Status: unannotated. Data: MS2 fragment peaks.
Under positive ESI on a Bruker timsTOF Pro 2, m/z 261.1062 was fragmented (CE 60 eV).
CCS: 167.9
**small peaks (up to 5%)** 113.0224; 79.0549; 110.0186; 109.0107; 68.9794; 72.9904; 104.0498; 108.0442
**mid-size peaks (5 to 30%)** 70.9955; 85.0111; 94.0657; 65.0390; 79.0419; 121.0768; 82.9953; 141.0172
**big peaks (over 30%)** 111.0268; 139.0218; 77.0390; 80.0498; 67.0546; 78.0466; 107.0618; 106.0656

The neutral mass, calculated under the [M+H]+ assumption, is 261.1062 - 1.0073 = 260.0989 Da.
formula_candidates=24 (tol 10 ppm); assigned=C14H16N2OS; error=+2.3 ppm; rdbe=8
My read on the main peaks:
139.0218 C7H7OS+, loss of C7H10N2
111.0268 C6H7S+, loss of C8H10N2O
107.0618 C6H7N2+, loss of C8H10OS
106.0656 C7H8N+, loss of C7H9NOS
94.0657 C6H8N+, loss of C8H9NOS
80.0498 C5H6N+, loss of C9H11NOS
77.0390 C6H5+, loss of C8H12N2OS
Fragment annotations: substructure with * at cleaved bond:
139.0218 *C(=O)c1cc(C)sc1C
111.0268 *c1cc(C)sc1C
107.0618 *NC(*)c1ccncc1
106.0656 *C(C)c1ccncc1
Correct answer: Cc1cc(C(=O)NC(C)c2ccncc2)c(C)s1 with formula C14H16N2OS
